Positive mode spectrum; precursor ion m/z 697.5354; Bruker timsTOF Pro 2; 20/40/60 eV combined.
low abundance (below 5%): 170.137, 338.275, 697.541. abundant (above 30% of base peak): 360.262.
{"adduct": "[2M+Na]+", "neutral_mass": "337.2729", "formula": "C19H35N3O2"}
